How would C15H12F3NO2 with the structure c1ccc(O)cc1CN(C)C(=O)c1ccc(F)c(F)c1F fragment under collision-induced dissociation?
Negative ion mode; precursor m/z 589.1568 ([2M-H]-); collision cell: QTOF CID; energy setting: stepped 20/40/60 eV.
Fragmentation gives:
131.012 / 15, 244.034 / 14, 294.075 / 100
Ion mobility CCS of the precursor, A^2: 221.1
